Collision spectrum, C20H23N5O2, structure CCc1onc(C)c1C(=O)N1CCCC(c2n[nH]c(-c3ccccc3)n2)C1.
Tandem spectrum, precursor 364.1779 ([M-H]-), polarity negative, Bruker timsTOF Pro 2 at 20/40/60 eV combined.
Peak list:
364.179	100	C20H22N5O2-
227.131	64	C13H15N4-
225.115	10	C13H13N4-
172.097	2
170.072	11	C10H8N3-
158.072	9	C9H8N3-
157.064	6
